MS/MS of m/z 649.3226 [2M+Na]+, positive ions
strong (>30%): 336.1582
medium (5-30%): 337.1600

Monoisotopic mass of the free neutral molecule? 313.1678
MolecularFormula: C19H23NO3
Report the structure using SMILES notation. COc1ccc(C(C)(C)C(=O)N2CCCc3occc3C2)cc1
Compound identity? 1-{4H,5H,6H,7H,8H-furo[3,2-c]azepin-5-yl}-2-(4-methoxyphenyl)-2-methylpropan-1-one
Instrument: Bruker timsTOF Pro 2
Which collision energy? 60 eV
CCS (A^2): 250.7
